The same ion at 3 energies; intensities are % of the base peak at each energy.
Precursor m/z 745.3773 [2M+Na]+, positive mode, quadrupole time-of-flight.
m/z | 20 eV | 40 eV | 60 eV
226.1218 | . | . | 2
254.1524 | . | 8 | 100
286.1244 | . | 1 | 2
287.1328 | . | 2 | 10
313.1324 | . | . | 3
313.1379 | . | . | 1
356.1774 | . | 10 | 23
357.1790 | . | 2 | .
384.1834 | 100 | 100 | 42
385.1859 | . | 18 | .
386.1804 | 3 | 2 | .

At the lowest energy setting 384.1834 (C18H27N5NaOS+) is the base peak; at the highest, 254.1524 (C15H21NNaO+) is.
Question: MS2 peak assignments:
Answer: 384.1834 C18H27N5NaOS+; 254.1524 C15H21NNaO+
Question: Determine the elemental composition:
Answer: C18H27N5OS
Question: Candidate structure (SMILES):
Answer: CCn1nnnc1SCCC(=O)Nc1c(C(C)C)cccc1C(C)C
